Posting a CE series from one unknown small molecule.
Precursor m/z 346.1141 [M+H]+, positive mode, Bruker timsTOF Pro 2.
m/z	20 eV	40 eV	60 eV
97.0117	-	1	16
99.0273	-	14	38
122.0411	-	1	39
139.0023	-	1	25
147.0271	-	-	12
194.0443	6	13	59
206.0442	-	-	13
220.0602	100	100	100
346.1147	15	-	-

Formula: C16H16FN5OS
Smiles: c1ccc(-c2nc(C)c(C(C)NC(=O)Cn3cncn3)s2)c(F)c1
